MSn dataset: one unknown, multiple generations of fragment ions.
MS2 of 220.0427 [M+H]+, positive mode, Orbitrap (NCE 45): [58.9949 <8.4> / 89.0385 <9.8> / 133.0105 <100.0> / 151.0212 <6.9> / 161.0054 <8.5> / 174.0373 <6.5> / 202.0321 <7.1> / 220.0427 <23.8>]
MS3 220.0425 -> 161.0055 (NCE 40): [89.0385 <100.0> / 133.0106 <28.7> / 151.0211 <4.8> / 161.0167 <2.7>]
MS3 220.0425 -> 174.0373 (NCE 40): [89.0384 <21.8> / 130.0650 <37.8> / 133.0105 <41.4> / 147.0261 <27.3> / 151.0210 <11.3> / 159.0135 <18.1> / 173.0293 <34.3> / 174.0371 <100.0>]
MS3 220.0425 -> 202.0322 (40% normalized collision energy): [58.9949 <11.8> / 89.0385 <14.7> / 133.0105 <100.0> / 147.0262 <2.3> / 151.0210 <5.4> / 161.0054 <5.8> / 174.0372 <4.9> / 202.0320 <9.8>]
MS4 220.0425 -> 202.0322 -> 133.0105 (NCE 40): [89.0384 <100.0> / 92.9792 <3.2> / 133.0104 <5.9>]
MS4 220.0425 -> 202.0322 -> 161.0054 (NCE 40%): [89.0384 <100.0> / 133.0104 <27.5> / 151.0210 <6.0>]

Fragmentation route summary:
C11H10NO2S+ -(C2H5NO)-> C9H5OS+
C11H10NO2S+ -(CH2O2)-> C10H8NS+
C11H10NO2S+ -(H2O)-> C11H8NOS+ -(C2H3N)-> C9H5OS+
Formula	C11H9NO2S
Smiles	C(=O)(O)c1nc(C)sc1-c1ccccc1
